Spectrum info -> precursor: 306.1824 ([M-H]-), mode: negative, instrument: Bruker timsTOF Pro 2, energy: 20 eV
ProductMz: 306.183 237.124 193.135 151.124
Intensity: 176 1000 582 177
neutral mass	307.1896
formula	C16H25N3O3
fragments	237.124 C12H17N2O3-, 193.135 C11H17N2O-, 151.124 C9H15N2-
groups	amide, piperidine
smiles	CC(=O)N1CCC(NC(=O)c2conc2C(C)C)C(C)(C)C1
